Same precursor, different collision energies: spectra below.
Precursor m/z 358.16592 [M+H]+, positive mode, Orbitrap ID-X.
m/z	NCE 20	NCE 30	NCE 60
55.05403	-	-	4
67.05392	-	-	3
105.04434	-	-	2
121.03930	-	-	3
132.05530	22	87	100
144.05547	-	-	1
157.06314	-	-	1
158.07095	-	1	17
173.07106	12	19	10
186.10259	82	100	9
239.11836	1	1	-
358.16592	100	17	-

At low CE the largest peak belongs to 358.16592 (C21H20N5O+); by high CE, 132.05530 (C7H6N3+) is largest.
- Exercise: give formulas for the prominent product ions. 186.10259 C11H12N3+, 173.07106 C10H9N2O+, 158.07095 C9H8N3+, 132.05530 C7H6N3+
- Formula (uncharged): C21H19N5O
- In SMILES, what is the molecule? N#Cc1ccnc(N2CCC(n3nc(-c4ccccc4)ccc3=O)CC2)c1
